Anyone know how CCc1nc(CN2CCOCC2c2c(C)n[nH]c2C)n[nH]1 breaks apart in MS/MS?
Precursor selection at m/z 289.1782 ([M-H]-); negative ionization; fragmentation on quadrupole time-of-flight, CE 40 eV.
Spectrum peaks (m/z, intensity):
minor:
94.042 [C4H4N3-],107.050,107.062 [C6H7N2-],136.063
moderate:
95.050,138.068 [C6H8N3O-]
major:
96.046 [C5H6NO-],109.065,110.072 [C5H8N3-],137.073 [C7H9N2O-]
